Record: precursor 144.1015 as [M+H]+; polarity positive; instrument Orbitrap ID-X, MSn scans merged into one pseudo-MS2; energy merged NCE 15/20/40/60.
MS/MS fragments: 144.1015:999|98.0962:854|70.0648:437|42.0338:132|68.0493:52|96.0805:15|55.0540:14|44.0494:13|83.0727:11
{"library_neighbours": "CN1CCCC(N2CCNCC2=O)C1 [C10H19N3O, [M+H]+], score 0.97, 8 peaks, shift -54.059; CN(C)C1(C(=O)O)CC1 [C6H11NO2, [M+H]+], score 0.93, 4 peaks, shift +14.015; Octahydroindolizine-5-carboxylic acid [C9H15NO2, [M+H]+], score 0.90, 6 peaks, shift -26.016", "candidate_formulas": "C7H13NO2 (-2.8 ppm)", "formula": "C7H13NO2", "precursor_ion": "C7H14NO2+", "neutral_losses": "CH2O2 (formic acid (or H2O + CO)) to 98.0962", "class": "Organic acids and derivatives > Carboxylic acids and derivatives", "np_class": "Alkaloids / Ornithine alkaloids / Pyrrolidine alkaloids", "smiles": "CN1CCCCC1C(=O)O", "name": "1-Methylpiperidine-2-carboxylic acid"}
